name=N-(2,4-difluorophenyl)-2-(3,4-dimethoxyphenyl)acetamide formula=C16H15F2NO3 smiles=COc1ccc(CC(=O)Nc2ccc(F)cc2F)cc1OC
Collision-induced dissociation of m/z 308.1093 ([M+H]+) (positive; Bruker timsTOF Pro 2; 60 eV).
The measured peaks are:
mass_to_charge = [151.076,135.044,107.050,106.041,91.054,90.047,79.054]
relInt = [395,268,999,179,192,158,159]
